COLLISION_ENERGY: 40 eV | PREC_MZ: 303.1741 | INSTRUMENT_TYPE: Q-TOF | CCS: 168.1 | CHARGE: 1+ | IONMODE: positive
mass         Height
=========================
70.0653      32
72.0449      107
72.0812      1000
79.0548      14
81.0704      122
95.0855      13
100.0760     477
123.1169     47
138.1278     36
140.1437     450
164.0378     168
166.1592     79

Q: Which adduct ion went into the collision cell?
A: [M+H]+
Q: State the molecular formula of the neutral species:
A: C14H26N2O3S
Q: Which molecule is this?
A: 2-{7-azaspiro[4.5]decane-7-sulfonyl}-N,N-dimethylpropanamide
Q: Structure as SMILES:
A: CC(C(=O)N(C)C)S(=O)(=O)N1CCCC2(CCCC2)C1
